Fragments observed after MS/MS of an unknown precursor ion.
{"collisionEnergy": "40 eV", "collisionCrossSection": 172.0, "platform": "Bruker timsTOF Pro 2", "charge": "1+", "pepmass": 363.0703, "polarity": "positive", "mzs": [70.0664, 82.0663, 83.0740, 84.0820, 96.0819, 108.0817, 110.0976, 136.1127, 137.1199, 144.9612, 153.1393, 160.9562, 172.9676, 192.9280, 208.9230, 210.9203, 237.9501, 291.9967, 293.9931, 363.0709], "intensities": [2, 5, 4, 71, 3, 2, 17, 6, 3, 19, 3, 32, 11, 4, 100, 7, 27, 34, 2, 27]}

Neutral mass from [M+H]+: 363.0703 - 1.0073 = 362.0630 Da.
The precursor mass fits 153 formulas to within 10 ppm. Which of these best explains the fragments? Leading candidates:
C11H21ClFN2O4PS -0.5 ppm, 66%
C10H17ClF2N4O4S +0.9 ppm, 66%
C9H17F2N4O5PS +1.4 ppm, 66%
C13H14Cl2F2N6 +1.4 ppm, 36%
C15H20Cl2N2O2S +2.1 ppm, 75%
Scoring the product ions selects C15H20Cl2N2O2S (mass error +2.1 ppm, RDBE 6).
The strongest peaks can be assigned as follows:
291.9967 C11H12Cl2NO2S+, loss of pyrrolidine (C4H9N)
237.9501 C7H6Cl2NO2S+, loss of C8H15N
208.9230 C6H3Cl2O2S+, loss of C9H18N2
144.9612 C6H3Cl2+, loss of C9H18N2O2S
84.0820 C5H10N+, loss of C10H11Cl2NO2S
The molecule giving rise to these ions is O=S(=O)(c1c(Cl)cccc1Cl)N1CCCC1CN1CCCC1 (C15H20Cl2N2O2S).
